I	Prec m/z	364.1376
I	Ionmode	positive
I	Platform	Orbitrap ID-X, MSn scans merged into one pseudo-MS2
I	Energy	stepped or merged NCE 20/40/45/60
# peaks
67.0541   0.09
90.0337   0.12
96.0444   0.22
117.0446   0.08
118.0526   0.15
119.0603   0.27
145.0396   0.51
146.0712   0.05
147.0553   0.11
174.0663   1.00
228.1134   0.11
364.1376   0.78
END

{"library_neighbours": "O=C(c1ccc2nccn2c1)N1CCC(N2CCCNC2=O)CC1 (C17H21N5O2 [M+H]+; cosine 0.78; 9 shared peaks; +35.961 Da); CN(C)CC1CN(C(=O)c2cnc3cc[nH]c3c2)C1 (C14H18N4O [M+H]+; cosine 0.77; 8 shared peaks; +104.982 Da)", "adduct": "[M+H]+", "formula": "C17H16F3N5O", "rdbe": "11", "smiles": "O=C(c1cnc2ccccn12)N1CCC(n2ccc(C(F)(F)F)n2)CC1"}
